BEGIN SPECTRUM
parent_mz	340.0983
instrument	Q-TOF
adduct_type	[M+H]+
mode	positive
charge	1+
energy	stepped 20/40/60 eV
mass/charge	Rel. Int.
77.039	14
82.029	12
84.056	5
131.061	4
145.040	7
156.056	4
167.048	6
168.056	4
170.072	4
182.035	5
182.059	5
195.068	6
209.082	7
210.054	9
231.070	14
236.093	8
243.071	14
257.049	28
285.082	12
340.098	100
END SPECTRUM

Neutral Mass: 339.0902
Diagnostic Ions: 77.039 = phenyl
Formula: C15H13N7OS
Groups: amide, nitrile, thioether, benzene ring, pyrazole
Smiles: CSc1nn(-c2ccccc2)c(NC(=O)c2cnnn2C)c1C#N
